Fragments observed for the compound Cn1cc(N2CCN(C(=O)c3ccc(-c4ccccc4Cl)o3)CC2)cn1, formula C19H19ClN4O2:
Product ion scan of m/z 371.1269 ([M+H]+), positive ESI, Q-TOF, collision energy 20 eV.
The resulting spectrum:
[371.128,100%]
[205.006,58%]
[248.048,18%]
[328.086,17%]
[193.109,8%]
[165.114,4%]
[274.063,3%]
[340.086,2%]
